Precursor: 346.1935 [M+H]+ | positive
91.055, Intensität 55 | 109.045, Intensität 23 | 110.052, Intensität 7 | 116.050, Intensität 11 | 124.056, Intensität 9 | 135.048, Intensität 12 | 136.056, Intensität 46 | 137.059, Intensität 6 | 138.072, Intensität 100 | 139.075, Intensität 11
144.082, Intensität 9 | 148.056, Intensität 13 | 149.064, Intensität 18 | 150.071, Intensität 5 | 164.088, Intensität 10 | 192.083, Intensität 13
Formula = C19H24FN3O2
Fragments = 192.083 C11H11FNO+; 149.064 C9H8FN+; 148.056 C9H7FN+; 138.072 C8H9FN+; 136.056 C8H7FN+; 135.048 C8H6FN+; 109.045 C7H6F+; 91.055 C7H7+
Smiles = Cc1ccc(N2CC(c3nc(CCC(C)(C)C)no3)CC2=O)c(F)c1
Instrument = Bruker timsTOF Pro 2
Collision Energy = 60 eV
Ccs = 191.6
